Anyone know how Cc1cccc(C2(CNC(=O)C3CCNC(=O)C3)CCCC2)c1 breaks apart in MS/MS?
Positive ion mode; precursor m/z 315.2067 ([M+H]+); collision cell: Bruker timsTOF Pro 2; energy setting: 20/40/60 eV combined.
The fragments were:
77.038; 7 | 79.054; 10 | 81.070; 8 | 98.060; 12 | 103.054; 6 | 105.070; 100 | 125.071; 4 | 126.055; 41 |
131.086; 3 | 143.082; 20 | 173.133; 10 | 190.160; 9 | 298.180; 6 | 315.207; 63
CCS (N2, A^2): 175.5
